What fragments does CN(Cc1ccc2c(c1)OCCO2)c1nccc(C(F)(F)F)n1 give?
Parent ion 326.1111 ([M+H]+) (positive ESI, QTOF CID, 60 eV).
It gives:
strong (>30%): 77.039 [C6H5+] 105.034 [C7H5O+] 123.044 [C7H7O2+] 149.060 [C9H9O2+] 169.045 190.059 [C7H7F3N3+]
medium (5-30%): 91.054 [C7H7+] 121.065 [C8H9O+]
CCS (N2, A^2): 168.7
